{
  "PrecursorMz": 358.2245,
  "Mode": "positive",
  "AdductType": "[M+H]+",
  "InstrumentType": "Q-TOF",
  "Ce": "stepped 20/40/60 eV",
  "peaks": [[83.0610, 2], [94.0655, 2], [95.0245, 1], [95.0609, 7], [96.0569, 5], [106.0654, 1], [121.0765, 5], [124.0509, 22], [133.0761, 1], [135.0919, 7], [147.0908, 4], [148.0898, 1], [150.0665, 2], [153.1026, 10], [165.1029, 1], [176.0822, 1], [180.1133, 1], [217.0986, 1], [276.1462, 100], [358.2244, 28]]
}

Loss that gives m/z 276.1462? C6H10. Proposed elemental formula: C19H27N5O2. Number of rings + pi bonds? 9. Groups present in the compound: alcohol; aniline nitrogen; pyrrolidine; pyrazole. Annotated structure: Cn1cc(C2CN(c3cncc(OC4CCCCC4)n3)CC2CO)cn1.
